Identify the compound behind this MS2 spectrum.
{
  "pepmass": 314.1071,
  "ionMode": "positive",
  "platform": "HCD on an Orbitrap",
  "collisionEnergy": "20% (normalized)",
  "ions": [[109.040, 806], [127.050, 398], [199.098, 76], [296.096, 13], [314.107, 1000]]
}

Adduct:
[M+H]+
Exact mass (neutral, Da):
313.0997
Composition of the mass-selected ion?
C15H16N5OS+
Assign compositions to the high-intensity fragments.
199.098 C11H11N4+; 109.040 C5H5N2O+
Anyone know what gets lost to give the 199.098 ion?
C4H5NOS
Composition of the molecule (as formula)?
C15H15N5OS
Groups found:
amide, aniline nitrogen, benzene ring, pyrazole, thiazole
2D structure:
Cc1csc(Nc2ccc(NC(=O)c3ccn(C)n3)cc2)n1
